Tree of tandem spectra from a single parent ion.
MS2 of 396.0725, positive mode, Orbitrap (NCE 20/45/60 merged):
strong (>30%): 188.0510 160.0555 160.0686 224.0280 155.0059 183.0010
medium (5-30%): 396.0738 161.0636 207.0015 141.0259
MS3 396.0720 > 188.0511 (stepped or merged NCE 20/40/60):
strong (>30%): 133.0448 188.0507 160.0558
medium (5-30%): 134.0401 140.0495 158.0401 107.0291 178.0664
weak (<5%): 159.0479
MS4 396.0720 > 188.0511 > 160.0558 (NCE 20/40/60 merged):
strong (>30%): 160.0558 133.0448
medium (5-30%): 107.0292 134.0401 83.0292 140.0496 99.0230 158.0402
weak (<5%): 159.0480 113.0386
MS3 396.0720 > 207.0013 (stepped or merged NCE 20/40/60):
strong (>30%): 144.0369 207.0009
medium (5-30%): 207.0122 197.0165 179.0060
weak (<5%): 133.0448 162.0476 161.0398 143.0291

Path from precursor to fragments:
C18H14ClF3N3O2+ -(C7H7ClF2N2O)-> C11H7FNO+ -(CO)-> C10H7FN+
C18H14ClF3N3O2+ -(C7H9F2N3O)-> C11H5ClFO+
Q: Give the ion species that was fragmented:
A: [M+H]+
Q: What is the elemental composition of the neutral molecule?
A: C18H13ClF3N3O2
Q: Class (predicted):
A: Organoheterocyclic compounds > Diazines > Pyrimidines and pyrimidine derivatives
Q: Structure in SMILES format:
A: COC(=O)C1=C(C)NC(c2ncc(F)cc2F)=NC1c1ccc(F)cc1Cl
Q: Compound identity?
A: Bay 41-4109 racemate
